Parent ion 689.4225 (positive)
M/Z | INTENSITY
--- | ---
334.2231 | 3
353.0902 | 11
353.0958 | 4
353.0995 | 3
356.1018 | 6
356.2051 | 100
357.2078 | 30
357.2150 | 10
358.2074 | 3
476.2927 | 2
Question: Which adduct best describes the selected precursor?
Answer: [2M+Na]+
Question: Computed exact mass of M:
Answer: 333.2165
Question: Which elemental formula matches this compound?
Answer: C17H27N5O2
Question: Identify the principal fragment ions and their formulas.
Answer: 356.2051 C17H27N5NaO2+
Question: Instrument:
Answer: Bruker timsTOF Pro 2
Question: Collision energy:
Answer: 40 eV
Question: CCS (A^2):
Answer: 257.7
